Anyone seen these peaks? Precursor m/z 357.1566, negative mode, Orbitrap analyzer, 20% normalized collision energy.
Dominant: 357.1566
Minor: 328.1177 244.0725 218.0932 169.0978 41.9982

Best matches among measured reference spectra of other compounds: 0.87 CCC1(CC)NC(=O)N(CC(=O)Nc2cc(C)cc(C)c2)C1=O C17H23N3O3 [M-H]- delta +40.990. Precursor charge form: [M-H]-. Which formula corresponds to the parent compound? C18H22N4O4. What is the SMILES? CCC1(CC)NC(=O)N(CC(=O)Nc2ccc3c(c2)C(=O)NCC3)C1=O.
